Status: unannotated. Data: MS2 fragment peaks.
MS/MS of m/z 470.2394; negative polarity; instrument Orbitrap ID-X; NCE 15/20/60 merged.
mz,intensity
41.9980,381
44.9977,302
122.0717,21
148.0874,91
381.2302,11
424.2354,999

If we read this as [M+HCOO]-, the neutral should be 470.2394 - 44.9982 = 425.2412 Da.
How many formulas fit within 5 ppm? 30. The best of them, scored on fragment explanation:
C21H33F2N5S -3.0 ppm, 100%
C23H31N5O3 -3.5 ppm, 100%
C14H33FN9O3P -3.8 ppm, 100%
Parsimony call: C23H31N5O3 (-3.5 ppm, RDBE 11) beats C21H33F2N5S, which covers the fragments equally but needs more heteroatom kinds.
Product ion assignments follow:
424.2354 C23H30N5O3-, loss of formic acid from the adduct (CH2O2)
148.0874 C8H10N3-, loss of C16H22N2O5
41.9980 CNO-, loss of C23H32N4O4; cyanate
Everything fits COc1ccccc1CC(C)CC(=O)N1CCN(c2nnc(C)c(C)c2C(N)=O)CC1, a C23H31N5O3 molecule.
